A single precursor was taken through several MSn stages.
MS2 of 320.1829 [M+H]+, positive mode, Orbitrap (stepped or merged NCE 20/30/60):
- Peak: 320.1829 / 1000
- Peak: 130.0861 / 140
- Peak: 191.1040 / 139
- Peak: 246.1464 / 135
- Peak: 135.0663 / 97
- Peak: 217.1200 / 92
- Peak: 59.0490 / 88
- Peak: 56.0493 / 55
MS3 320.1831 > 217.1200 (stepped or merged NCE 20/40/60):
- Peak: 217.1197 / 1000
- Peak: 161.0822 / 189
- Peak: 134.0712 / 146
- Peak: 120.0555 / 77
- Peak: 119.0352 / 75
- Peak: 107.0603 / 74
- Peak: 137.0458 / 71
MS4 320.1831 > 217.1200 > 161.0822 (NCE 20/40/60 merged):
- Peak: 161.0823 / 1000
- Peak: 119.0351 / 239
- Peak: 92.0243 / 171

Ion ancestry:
C14H22N7O2+ -(C4H9NO2)-> C10H13N6+ -(C2H4N2)-> C8H9N4+
Formula	C14H21N7O2
Smiles	CCOCC(=O)N1CCN(c2ncnc3c2nnn3CC)CC1
